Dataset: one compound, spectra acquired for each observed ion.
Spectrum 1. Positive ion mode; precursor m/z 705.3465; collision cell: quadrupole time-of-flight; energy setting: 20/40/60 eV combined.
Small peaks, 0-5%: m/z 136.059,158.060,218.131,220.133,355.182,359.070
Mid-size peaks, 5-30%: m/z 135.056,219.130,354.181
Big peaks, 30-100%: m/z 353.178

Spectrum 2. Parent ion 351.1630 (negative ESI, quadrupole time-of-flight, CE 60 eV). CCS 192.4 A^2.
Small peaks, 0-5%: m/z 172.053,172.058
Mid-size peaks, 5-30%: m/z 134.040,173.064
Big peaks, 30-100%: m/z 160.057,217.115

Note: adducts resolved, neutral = 352.1696 from 705.3465 as [2M+H]+; 352.1703 from 351.1630 as [M-H]-.
{"formula": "C20H21FN4O", "fragments": "from the [M-H]- precursor, 217.115 C13H14FN2-, 173.064 C11H8FN-, 160.057 C10H7FN-, 134.040 C8H5FN-", "smiles": "O=C(c1n[nH]c2c1CCC2)N1CCC(c2c[nH]c3ccc(F)cc23)CC1"}
